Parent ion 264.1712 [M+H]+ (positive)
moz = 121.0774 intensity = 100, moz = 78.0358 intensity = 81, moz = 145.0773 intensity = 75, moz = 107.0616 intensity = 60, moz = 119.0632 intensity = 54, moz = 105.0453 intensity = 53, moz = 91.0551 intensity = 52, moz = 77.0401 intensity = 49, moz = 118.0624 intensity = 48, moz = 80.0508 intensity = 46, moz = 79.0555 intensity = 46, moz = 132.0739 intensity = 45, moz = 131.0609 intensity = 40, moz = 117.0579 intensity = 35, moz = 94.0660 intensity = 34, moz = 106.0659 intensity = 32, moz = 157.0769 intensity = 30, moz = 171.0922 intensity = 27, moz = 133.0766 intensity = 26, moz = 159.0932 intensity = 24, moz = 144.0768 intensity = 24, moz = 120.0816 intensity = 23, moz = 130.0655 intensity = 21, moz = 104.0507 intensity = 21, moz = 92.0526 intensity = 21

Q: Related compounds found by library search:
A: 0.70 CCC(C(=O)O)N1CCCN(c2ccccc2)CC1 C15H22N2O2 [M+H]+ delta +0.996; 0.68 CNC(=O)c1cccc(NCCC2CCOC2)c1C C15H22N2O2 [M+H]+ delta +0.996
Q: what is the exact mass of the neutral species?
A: 263.1634
Q: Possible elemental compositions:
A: C14H21N3O2 (+2.1 ppm), C11H22FN3O3 (-2.3 ppm), C13H26ClNO2 (-4.9 ppm); 7 CHNOPSFCl formulas within 10 ppm
Q: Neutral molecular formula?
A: C14H21N3O2
Q: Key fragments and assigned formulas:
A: 145.0773 C9H9N2+; 121.0774 C7H9N2+; 78.0358 C5H4N+
Q: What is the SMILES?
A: n1ccc(N2CCCC(COC)CC2)cc1C(N)=O
Q: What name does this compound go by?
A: 4-[4-(methoxymethyl)azepan-1-yl]pyridine-2-carboxamide
Q: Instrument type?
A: Bruker timsTOF Pro 2
Q: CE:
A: 60 eV
Q: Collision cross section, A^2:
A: 163.8
